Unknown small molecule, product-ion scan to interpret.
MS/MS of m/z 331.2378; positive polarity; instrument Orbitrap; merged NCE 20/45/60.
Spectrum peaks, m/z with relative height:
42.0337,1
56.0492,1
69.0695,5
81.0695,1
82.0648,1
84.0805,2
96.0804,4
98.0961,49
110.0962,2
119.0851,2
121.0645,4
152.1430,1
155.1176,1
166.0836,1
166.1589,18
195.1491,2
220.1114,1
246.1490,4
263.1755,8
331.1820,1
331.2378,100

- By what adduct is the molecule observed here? [M+H]+
- Exact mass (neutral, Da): 330.2307
- Precursor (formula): C20H31N2O2+
- Write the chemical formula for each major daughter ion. 263.1755 C15H23N2O2+; 246.1490 C15H20NO2+; 166.1589 C11H20N+; 121.0645 C8H9O+; 98.0961 C6H12N+; 96.0804 C6H10N+; 69.0695 C5H9+
- Peak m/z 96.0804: C6H10N+
- Single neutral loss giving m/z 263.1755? C5H8
- Which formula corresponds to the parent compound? C20H30N2O2
- Ring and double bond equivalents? 7
- Which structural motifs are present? amide; tertiary amine; benzene ring; piperidine
- Annotated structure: Cc1cccc(OCC(=O)NCC2CCN(C3CCCC3)CC2)c1
